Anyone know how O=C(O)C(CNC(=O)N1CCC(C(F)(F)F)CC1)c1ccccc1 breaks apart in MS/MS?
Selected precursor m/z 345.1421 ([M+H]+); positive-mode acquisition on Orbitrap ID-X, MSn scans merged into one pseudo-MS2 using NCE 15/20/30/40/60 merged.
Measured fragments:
51.004=3 53.039=3 56.013=4 77.020=14 95.049=6 97.045=31 105.070=3 115.055=6 117.051=16 118.046=25 137.057=5 138.052=14 148.076=7 154.084=12 180.063=100 209.090=19 227.100=4 299.137=13 327.132=43 345.142=20
